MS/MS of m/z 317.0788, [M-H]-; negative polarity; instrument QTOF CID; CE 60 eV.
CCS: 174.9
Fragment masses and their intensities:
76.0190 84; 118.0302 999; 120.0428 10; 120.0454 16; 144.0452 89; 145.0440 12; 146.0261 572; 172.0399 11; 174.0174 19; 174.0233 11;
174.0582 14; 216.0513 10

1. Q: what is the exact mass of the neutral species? 318.0852
2. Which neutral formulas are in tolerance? C8H20ClN4O5P (+0.3 ppm), C9H15F4N4O2P (-2.5 ppm), C15H14N2O6 (+2.8 ppm), C13H16F2N2O3S (+3.5 ppm), C7H17F2N6O2PS (+6.7 ppm); 74 CHNOPSFCl formulas within 10 ppm
3. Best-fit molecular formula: C15H14N2O6
4. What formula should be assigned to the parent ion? C15H13N2O6-
5. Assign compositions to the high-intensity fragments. 146.0261 C8H4NO2-; 144.0452 C9H6NO-
6. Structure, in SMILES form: CC(NC(=O)c1ncoc1-c1ccc2c(c1)OCCO2)C(=O)O
